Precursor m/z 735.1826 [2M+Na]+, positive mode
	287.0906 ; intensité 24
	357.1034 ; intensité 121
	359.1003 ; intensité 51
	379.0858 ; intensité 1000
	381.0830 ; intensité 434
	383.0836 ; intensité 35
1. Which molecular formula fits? C16H21ClN2O3S
2. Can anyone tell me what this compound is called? 2-(2-{2-[(2-chlorophenyl)methyl]pyrrolidin-1-yl}-2-oxoethyl)-1lambda6,2-thiazolidine-1,1-dione
3. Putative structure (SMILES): c1ccc(Cl)c(CC2CCCN2C(=O)CN2CCCS2(=O)=O)c1
4. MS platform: Bruker timsTOF Pro 2
5. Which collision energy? stepped 20/40/60 eV
6. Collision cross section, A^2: 248.2
